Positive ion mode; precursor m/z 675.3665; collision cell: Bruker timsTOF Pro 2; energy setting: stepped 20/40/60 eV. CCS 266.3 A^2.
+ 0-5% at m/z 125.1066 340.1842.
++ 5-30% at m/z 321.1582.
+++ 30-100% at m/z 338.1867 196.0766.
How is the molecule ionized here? [2M+H]+. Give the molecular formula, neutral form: C20H23N3O2. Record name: N-(3-carbamoylcyclohexyl)-2-methyl-3-(pyridin-2-yl)benzamide. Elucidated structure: Cc1c(C(=O)NC2CCCC(C(N)=O)C2)cccc1-c1ccccn1.
